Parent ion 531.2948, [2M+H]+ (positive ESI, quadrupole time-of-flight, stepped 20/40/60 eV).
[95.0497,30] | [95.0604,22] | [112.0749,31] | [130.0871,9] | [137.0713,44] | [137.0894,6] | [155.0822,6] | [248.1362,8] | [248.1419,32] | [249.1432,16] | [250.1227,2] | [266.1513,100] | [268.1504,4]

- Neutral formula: C13H19N3O3
- Assign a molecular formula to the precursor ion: C26H39N6O6+
- Determine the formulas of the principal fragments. 266.1513 C13H20N3O3+; 137.0713 C7H9N2O+; 112.0749 C6H10NO+
- Propose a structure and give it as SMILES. Cn1cc(CCC(=O)NC2CCCC2C(=O)O)cn1
